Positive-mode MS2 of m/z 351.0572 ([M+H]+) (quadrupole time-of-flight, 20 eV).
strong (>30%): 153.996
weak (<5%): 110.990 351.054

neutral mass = 350.0492
precursor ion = C16H16ClN2O3S+
fragments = 153.996 C6H4NO2S+, 110.990 C5H3OS+
formula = C16H15ClN2O3S
rdbe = 10
groups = amide, methoxy, benzene ring, thiophene, aryl chloride
smiles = c1(C(=O)N2CCCc3c(Cl)ccc(OC)c32)ccc(C(N)=O)s1
name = 5-(5-chloro-8-methoxy-1,2,3,4-tetrahydroquinoline-1-carbonyl)thiophene-2-carboxamide
